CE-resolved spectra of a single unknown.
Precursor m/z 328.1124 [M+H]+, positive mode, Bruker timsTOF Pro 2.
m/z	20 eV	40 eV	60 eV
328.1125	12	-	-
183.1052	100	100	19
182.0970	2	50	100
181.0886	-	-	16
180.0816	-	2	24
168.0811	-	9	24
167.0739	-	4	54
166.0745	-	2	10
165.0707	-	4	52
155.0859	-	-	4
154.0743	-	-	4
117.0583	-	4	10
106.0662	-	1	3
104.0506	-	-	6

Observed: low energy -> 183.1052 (C13H13N+) base peak; high energy -> 182.0970 (C13H12N+) base peak.
FRAGMENTS: 183.1052 C13H13N+; 182.0970 C13H12N+; 181.0886 C13H11N+; 180.0816 C13H10N+; 167.0739 C12H9N+; 165.0707 C13H9+
FORMULA: C17H17N3O2S
SMILES: CN(c1ccccc1-c1ccccc1)S(=O)(=O)c1cn(C)cn1
